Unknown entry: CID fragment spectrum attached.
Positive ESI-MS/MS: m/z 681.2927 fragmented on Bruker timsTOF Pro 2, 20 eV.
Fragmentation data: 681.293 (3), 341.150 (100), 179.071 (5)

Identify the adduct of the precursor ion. [2M+H]+
Give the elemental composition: C19H20N2O4
Suggested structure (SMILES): COc1cc(C)c(C(=O)Nc2ccc3c(c2)C(=O)NCC3)cc1OC
Identify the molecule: 4,5-dimethoxy-2-methyl-N-(1-oxo-1,2,3,4-tetrahydroisoquinolin-7-yl)benzamide
